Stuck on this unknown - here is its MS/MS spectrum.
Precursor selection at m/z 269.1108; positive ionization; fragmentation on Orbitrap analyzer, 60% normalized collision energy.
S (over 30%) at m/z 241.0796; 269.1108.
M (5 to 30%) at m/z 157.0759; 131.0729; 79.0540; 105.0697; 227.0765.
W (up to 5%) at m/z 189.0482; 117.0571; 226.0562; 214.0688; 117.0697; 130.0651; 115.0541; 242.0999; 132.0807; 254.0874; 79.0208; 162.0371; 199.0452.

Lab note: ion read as [M+H]+, so M = 269.1108 - 1.0073 = 268.1035 Da.
Filtering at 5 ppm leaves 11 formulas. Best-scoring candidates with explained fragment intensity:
C16H16N2S +0.4 ppm, 99%
C8H12N8O3 +1.1 ppm, 83%
C6H14F2N8S +1.9 ppm, 99%
Equal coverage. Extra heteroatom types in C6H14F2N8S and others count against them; C16H16N2S stands (+0.4 ppm, RDBE 10).
Subformula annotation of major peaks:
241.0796 C14H13N2S+, loss of ethylene (C2H4)
226.0562 C13H10N2S+, loss of C3H7
79.0540 C6H7+, loss of C10H10N2S
Solution: Pifithrin-Beta (C16H16N2S), SMILES Cc1ccc(-c2cn3c4c(sc3n2)CCCC4)cc1.
